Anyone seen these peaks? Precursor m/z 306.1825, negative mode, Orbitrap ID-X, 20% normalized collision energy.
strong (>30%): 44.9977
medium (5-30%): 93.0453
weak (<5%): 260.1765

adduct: [M+HCOO]-
candidate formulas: C15H23N3O (+0.7 ppm), C12H24FN3O2 (-3.7 ppm)
formula: C15H23N3O
fragments: 93.0453 C5H5N2-
smiles: C1(C(CC)NC(=O)Cc2cncnc2)CCCCC1
